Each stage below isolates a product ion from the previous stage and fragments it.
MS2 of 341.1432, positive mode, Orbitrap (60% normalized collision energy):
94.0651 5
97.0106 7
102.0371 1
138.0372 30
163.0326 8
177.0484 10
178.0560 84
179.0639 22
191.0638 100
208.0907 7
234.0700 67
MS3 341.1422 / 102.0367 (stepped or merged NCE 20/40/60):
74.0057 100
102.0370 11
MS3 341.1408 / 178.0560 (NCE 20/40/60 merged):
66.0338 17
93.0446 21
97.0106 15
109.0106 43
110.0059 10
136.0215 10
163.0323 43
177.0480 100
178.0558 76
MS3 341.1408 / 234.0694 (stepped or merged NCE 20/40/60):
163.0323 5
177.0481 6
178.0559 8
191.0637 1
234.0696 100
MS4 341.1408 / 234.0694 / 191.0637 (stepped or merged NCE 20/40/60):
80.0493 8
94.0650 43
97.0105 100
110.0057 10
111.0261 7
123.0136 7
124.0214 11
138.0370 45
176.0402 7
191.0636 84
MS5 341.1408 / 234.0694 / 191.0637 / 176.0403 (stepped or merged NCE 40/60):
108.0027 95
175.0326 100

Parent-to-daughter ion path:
C18H21N4OS+, minus C9H11N2O gives C9H10N2S+
C18H21N4OS+, minus C7H9N gives C11H12N3OS+, minus CHNO gives C10H11N2S+, minus CH3 gives C9H8N2S+
1. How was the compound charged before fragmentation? [M+H]+
2. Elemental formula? C18H20N4OS
3. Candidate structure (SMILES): Cc1ccccc1NC(=O)NCCc1nc(-c2cccs2)cn1C
